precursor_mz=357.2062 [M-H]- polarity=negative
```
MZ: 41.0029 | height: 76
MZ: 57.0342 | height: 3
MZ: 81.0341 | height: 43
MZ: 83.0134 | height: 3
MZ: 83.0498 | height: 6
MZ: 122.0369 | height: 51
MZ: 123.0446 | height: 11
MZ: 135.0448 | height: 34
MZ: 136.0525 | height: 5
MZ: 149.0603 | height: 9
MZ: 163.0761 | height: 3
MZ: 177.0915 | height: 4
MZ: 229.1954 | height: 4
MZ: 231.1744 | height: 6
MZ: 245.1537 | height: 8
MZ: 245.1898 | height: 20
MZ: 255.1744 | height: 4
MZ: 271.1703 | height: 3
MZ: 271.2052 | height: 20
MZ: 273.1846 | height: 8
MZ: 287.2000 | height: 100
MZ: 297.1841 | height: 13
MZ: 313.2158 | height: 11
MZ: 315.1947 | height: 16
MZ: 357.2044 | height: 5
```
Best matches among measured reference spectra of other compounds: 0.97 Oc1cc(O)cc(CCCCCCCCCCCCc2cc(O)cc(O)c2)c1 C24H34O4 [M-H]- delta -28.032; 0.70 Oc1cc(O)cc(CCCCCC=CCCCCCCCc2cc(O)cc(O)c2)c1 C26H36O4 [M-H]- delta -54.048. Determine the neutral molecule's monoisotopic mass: 358.2144. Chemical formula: C22H30O4. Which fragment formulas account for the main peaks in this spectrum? 313.2158 C21H29O2-; 231.1744 C16H23O-; 149.0603 C9H9O2-; 135.0448 C8H7O2-; 123.0446 C7H7O2-; 122.0369 C7H6O2-; 83.0498 C5H7O-; 81.0341 C5H5O-. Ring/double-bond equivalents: 8. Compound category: Benzenoids > Phenols > Benzenediols. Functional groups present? phenol, benzene ring, long alkyl chain. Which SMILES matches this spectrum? Oc1cc(O)cc(CCCCCCCCCCc2cc(O)cc(O)c2)c1. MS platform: Orbitrap ID-X. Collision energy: NCE 60.
